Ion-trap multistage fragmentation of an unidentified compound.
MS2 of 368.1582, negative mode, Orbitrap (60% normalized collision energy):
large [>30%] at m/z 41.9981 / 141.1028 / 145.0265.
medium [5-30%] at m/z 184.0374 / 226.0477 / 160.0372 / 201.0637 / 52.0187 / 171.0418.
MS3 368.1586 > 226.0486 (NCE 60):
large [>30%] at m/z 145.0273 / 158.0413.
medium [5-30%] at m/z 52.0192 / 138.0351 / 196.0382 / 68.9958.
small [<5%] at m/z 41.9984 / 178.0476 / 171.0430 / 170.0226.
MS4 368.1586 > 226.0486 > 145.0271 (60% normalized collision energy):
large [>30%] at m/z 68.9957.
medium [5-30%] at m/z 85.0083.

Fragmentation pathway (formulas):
C18H21F3N3O2- -(C7H14N2O)-> C11H7F3NO- -(C4H3NO)-> C7H4F3-
Adduct	[M-H]-
Formula	C18H22F3N3O2
Smiles	O=C(CCC1CCNC1)NC1CC(=O)N(c2cccc(C(F)(F)F)c2)C1
